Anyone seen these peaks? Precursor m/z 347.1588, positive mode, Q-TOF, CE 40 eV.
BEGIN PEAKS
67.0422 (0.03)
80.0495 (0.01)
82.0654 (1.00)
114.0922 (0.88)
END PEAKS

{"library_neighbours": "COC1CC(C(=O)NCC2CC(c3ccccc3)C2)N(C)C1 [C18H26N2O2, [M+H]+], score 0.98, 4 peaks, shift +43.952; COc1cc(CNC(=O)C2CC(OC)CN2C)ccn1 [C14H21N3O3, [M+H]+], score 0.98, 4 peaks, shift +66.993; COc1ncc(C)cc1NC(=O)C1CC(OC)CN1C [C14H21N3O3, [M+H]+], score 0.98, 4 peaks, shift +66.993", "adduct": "[M+H]+", "candidate_formulas": "C13H22F4N2O4 (-0.1 ppm), C9H21F3N8OS (+1.2 ppm), C16H21F3N2O3 (+3.2 ppm), C11H22ClF3N6O (+5.6 ppm); 66 CHNOPSFCl formulas within 10 ppm", "formula": "C16H21F3N2O3", "groups": "amide, methoxy, tertiary amine, benzene ring, pyrrolidine, trifluoromethyl", "smiles": "COC1CC(C(=O)NCCOc2ccccc2C(F)(F)F)N(C)C1"}
